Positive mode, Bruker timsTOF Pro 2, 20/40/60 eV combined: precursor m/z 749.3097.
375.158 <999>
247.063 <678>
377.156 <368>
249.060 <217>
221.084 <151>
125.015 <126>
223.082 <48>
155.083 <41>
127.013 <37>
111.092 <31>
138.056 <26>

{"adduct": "[2M+H]+", "formula": "C19H23ClN4O2", "groups": "amide, benzene ring, pyrazole, aryl chloride", "name": "rac-N-[(1R,3S)-3-carbamoylcyclopentyl]-1-[(4-chlorophenyl)methyl]-3,5-dimethyl-1H-pyrazole-4-carboxamide", "smiles": "Cc1nn(Cc2ccc(Cl)cc2)c(C)c1C(=O)NC1CCC(C(N)=O)C1"}
